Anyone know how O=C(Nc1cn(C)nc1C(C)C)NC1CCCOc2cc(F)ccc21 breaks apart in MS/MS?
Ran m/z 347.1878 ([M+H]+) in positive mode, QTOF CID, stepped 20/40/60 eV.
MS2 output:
347.189/100%;166.097/94%;124.051/59%;165.071/18%;109.045/12%;125.045/9%;137.077/4%;96.056/3%;123.092/3%;183.125/3%;81.046/3%;109.077/3%;141.078/2%
CCS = 189.2
